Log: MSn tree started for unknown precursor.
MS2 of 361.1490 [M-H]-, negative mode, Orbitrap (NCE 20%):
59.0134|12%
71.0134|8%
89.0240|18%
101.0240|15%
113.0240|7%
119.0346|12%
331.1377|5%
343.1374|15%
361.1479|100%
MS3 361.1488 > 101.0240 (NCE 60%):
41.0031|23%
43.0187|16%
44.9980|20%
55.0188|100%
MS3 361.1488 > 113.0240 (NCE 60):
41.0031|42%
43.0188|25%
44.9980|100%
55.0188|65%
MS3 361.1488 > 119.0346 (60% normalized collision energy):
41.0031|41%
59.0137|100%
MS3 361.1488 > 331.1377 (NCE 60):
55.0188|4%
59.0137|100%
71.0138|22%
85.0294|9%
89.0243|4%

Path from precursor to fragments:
C16H25O9- -(C12H20O6)-> C4H5O3-
C16H25O9- -(C11H20O6)-> C5H5O3-
C16H25O9- -(C12H18O5)-> C4H7O4-
C16H25O9- -(CH2O)-> C15H23O8-
1. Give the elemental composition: C16H26O9
2. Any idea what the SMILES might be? CC1=C(COC2OC(CO)C(O)C(O)C2O)C(C(CO)C(=O)O)CC1
